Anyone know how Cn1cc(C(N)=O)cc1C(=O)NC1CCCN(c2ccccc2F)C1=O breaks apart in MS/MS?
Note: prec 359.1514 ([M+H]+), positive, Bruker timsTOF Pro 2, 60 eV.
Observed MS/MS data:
mass/charge,I,ion
164.0877,243,C10H11FN+
151.0508,1000,
133.0402,247,C7H5N2O+
123.0559,254,C6H7N2O+
122.0406,201,C7H5FN+
120.0085,97,C6H2NO2+
108.0449,262,C6H6NO+
106.0293,223,C6H4NO+
105.0456,115,
82.0659,207,C5H8N+
80.0504,132,
78.0350,101,
Ion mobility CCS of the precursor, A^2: 188.3
